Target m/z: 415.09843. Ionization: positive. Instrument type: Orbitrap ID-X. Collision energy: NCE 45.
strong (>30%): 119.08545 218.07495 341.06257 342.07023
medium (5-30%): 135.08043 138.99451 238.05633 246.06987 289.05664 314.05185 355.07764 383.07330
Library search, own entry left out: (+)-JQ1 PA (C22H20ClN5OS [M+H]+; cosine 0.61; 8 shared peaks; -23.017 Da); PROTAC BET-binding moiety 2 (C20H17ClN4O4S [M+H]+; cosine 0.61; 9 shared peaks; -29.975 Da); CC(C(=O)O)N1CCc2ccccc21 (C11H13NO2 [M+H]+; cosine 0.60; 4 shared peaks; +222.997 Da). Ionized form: [M+H]+. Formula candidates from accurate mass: C26H19FS2 (-0.2 ppm), C20H19ClN4O2S (-1.4 ppm), C13H22ClF3O9 (+1.7 ppm), C13H18F4N6OS2 (-2.0 ppm), C12H22F3O10P (+2.1 ppm); 124 CHNOPSFCl formulas within 5 ppm. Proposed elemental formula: C20H19ClN4O2S. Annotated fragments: 383.07330 C19H16ClN4OS+; 355.07764 C18H16ClN4S+; 341.06257 C17H14ClN4S+; 314.05185 C16H13ClN3S+; 246.06987 C12H12N3OS+; 218.07495 C11H12N3S+. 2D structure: COC(=O)CC1N=C(c2ccc(Cl)cc2)c2c(sc(C)c2C)-n2c(C)nnc21.
